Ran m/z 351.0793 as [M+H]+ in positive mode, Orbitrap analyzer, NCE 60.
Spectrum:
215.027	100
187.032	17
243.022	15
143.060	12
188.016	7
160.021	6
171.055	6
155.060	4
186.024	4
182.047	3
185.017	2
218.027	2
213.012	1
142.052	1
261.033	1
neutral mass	350.0725
precursor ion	C19H15N2O3S+
fragments	243.022 C12H7N2O2S+; 215.027 C11H7N2OS+; 187.032 C10H7N2S+; 186.024 C10H6N2S+
formula	C19H14N2O3S
rdbe	14
groups	ester, aniline nitrogen, benzene ring, pyridine, furan, thiophene
smiles	c12ccc(-c3ccco3)nc1sc(C(=O)Oc1cccc(C)c1)c2N
